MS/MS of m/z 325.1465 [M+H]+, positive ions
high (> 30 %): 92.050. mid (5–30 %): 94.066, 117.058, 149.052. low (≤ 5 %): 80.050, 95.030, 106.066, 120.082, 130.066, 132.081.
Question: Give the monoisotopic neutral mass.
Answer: 324.1386
Question: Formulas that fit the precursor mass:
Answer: C17H24O4S (-0.9 ppm), C12H25ClN4O2S (+1.7 ppm), C18H17FN4O (+1.8 ppm); 45 CHNOPSFCl formulas within 10 ppm
Question: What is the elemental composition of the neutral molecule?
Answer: C18H17FN4O
Question: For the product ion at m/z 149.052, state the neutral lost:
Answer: C10H12N2O
Question: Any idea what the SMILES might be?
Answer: C1(N(Cc2cccnc2)Cc2nc(-c3ccc(F)cc3)no2)CC1
Question: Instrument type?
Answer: Bruker timsTOF Pro 2
Question: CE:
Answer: 60 eV
Question: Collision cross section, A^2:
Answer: 173.2
